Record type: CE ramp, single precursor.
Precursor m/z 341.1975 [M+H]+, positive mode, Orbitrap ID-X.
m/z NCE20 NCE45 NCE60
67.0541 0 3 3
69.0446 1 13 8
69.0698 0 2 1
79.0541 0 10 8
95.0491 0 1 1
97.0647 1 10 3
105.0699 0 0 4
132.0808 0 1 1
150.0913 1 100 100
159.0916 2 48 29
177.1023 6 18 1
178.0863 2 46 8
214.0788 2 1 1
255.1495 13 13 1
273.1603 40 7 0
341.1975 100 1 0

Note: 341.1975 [C19H25N4O2+] is the top peak at low CE, replaced by 150.0913 [C9H12NO+] once the energy is high.
Interpreted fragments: 273.1603 C16H21N2O2+; 255.1495 C16H19N2O+; 177.1023 C10H13N2O+; 159.0916 C10H11N2+; 150.0913 C9H12NO+; 79.0541 C6H7+; 69.0446 C3H5N2+. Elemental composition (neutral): C19H24N4O2. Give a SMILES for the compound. O=C(NC1CC(Cn2ccnc2)CC1O)c1cc2c(cn1)CCCC2.
